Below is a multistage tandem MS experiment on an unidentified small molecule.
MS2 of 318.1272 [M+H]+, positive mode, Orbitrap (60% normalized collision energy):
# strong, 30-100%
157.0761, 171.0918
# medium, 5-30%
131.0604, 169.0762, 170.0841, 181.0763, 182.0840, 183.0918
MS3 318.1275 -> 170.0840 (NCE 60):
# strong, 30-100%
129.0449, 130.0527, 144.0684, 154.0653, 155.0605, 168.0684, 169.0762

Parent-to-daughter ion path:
C16H20N3O2S+ -(C5H10NO2S)-> C11H10N2+
{"formula": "C16H19N3O2S", "smiles": "c1cc(C2CCN(S(=O)(=O)C3CC3)CC2)nc2ncccc12", "name": "2-[1-(cyclopropanesulfonyl)piperidin-4-yl]-1,8-naphthyridine"}
